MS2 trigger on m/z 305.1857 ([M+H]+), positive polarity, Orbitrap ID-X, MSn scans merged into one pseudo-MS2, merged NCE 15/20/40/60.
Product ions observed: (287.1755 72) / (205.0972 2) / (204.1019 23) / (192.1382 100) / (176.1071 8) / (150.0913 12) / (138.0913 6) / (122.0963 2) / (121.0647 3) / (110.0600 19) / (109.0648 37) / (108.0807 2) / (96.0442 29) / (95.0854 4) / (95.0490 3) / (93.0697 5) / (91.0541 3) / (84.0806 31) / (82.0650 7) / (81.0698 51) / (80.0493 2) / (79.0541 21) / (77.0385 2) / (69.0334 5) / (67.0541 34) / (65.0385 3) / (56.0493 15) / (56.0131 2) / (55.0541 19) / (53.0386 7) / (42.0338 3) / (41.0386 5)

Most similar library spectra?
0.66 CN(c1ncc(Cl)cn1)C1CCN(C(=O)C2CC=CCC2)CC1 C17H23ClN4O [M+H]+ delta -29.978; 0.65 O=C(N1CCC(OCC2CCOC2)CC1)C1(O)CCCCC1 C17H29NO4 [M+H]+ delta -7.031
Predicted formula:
C17H24N2O3
Peak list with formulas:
287.1755 C17H23N2O2+, 192.1382 C12H18NO+, 109.0648 C7H9O+, 81.0698 C6H9+, 67.0541 C5H7+
Which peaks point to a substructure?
84.0806 = tetrahydropyridinium (piperidine type)
Molecular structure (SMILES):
CC(O)(CC(=O)N1CCC(Oc2ccccn2)CC1)C1CC1
